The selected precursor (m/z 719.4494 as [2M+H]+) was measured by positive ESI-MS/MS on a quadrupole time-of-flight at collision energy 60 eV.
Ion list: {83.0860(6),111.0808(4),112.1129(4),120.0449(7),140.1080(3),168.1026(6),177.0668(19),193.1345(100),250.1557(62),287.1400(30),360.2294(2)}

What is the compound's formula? C20H29N3O3. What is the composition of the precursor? C40H59N6O6+. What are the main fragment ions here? 287.1400 C16H19N2O3+; 250.1557 C13H20N3O2+; 193.1345 C11H17N2O+. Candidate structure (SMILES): CCN(CC)C(=O)c1cccc(NC(=O)CNC(=O)C2CCCCC2)c1. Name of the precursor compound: 3-[2-(cyclohexylformamido)acetamido]-N,N-diethylbenzamide.
